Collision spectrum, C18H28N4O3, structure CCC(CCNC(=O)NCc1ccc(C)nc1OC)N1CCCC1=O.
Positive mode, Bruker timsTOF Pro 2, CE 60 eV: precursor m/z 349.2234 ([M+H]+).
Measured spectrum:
154.123	10	C9H16NO+
136.076	28	C8H10NO+
126.092	86	C7H12NO+
108.081	25	C7H10N+
106.066	100	C7H8N+
86.061	27	C4H8NO+
79.055	23	C6H7+
77.039	21	C6H5+
Collision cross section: 184.0
